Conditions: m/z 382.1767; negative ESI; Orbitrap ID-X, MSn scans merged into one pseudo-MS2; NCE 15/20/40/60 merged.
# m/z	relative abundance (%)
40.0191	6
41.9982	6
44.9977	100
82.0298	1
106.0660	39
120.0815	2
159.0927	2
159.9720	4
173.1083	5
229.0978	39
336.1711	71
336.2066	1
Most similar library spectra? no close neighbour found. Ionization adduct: [M+HCOO]-. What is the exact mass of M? 337.1790. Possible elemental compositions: C12H24F5N3O2 (-1.1 ppm), C20H23N3O2 (-1.6 ppm), C15H23F4N3O (+2.3 ppm); 16 CHNOPSFCl formulas within 5 ppm. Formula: C20H23N3O2. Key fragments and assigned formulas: 336.1711 C20H22N3O2-, 229.0978 C13H13N2O2-, 173.1083 C11H13N2-, 106.0660 C7H8N-, 41.9982 CNO-, 40.0191 C2H2N-. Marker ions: 41.9982 = cyanate. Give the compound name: 3-[1-(3,4-DIMETHYLPHENYL)-2-OXOPYRROLIDIN-3-YL]-1-(2-METHYLPHENYL)UREA. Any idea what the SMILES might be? Cc1ccc(N2CCC(NC(=O)Nc3ccccc3C)C2=O)cc1C.
